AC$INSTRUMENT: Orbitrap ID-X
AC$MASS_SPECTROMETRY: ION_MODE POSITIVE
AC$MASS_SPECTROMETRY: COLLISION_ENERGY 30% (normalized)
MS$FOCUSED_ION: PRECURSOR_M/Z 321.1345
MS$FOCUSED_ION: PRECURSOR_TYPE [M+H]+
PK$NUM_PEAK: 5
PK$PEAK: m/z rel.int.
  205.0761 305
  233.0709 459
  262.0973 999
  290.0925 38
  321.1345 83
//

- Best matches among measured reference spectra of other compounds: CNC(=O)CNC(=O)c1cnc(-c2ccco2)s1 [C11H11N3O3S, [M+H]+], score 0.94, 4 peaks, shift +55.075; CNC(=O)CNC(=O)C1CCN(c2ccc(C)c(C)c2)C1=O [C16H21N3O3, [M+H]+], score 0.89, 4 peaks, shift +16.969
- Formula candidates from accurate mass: C18H16N4O2 (-0.3 ppm), C10H18ClFN8O (-1.2 ppm), C8H22F2N6OS2 (+2.4 ppm), C13H16F4N4O (+3.7 ppm), C11H13FN10O (+4.5 ppm); 27 CHNOPSFCl formulas within 5 ppm
- Which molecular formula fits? C18H16N4O2
- Structure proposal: CNC(=O)CNC(=O)c1cc(-c2ccccn2)nc2ccccc12
